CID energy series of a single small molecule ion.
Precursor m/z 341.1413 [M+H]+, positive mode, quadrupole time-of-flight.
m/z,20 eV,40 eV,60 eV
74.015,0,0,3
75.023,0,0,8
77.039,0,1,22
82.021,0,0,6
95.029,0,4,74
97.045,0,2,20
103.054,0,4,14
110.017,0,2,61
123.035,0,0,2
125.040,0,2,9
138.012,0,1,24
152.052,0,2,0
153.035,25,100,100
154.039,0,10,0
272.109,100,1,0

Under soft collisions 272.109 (C16H15FNO2+) leads; under hard collisions 153.035 (C8H6FO2+) leads.
1. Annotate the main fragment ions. 272.109 C16H15FNO2+; 153.035 C8H6FO2+; 103.054 C8H7+; 97.045 C6H6F+; 95.029 C6H4F+; 77.039 C6H5+
2. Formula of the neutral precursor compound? C18H17FN4O2
3. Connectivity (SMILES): c1(C(=O)NC(Cn2cncn2)c2ccccc2)cc(F)ccc1OC
